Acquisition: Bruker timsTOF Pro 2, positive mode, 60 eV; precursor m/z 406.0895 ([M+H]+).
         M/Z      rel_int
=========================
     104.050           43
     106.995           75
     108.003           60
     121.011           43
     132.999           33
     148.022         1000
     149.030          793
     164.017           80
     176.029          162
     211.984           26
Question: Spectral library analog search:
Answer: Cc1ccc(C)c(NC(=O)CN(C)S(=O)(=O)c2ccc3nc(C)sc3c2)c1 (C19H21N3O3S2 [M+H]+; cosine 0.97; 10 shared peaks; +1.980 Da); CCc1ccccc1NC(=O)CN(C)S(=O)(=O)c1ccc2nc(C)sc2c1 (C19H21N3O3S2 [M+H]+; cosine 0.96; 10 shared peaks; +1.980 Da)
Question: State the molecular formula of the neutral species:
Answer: C18H19N3O4S2
Question: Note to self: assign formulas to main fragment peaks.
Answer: 149.030 C8H7NS+; 148.022 C8H6NS+; 132.999 C7H3NS+; 104.050 C7H6N+
Question: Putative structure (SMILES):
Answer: COc1cccc(NC(=O)CN(C)S(=O)(=O)c2ccc3nc(C)sc3c2)c1
